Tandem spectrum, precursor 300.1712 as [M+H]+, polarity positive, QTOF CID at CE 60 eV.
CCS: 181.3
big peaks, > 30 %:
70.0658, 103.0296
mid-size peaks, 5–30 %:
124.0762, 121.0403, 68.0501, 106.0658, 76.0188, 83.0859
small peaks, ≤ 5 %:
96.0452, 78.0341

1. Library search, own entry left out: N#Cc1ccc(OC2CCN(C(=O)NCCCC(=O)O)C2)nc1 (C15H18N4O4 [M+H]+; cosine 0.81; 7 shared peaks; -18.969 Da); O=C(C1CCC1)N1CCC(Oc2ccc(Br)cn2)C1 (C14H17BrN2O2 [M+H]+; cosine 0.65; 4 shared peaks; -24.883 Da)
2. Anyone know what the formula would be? C17H21N3O2
3. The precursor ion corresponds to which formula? C17H22N3O2+
4. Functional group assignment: amide, nitrile, pyridine, pyrrolidine
5. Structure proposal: CC1(C)CC(C(=O)N2CCC(Oc3ccc(C#N)cn3)C2)C1
